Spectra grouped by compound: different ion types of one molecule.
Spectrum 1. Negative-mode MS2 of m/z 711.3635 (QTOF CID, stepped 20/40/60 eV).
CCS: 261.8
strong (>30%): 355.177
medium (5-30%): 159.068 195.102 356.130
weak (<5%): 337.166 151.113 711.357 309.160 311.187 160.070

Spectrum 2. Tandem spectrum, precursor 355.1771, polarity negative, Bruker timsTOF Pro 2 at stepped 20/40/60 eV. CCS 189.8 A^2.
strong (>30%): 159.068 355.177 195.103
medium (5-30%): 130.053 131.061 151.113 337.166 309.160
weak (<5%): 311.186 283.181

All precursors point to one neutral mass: 356.1854 from 711.3635 as [2M-H]-; 356.1844 from 355.1771 as [M-H]-.
Formula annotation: C19H24N4O3
Assign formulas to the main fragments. from the [2M-H]- precursor, 355.177 C19H23N4O3-; 195.102 C11H15O3-; 159.068 C8H7N4-
Resolved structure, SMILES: CC(CC(=O)O)(C(=O)Nc1cccc(-n2ccnn2)c1)C1CCCCC1
